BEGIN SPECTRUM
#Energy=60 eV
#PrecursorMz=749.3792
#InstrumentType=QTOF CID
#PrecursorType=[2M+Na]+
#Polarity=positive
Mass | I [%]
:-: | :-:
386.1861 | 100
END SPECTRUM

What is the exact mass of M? 363.1947
Which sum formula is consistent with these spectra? C22H25N3O2
